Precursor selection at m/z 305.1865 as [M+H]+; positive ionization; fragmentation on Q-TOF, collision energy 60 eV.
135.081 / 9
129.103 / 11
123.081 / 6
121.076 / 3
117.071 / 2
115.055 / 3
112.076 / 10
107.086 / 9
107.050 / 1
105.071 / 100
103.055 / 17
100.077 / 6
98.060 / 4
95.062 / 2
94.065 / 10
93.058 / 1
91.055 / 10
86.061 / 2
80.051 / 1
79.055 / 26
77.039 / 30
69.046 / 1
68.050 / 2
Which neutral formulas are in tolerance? C17H24N2O3 (+1.7 ppm), C16H29ClO3 (-4.3 ppm), C17H24F4 (-7.2 ppm), C17H27ClF2 (+7.5 ppm); 15 CHNOPSFCl formulas within 10 ppm. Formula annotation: C17H24N2O3. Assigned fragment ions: 129.103 C6H13N2O+, 105.071 C8H9+, 103.055 C8H7+, 79.055 C6H7+, 77.039 C6H5+. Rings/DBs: 7. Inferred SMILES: Cc1ccc(OCCC(=O)N2CCOC3CNCC32)cc1C.
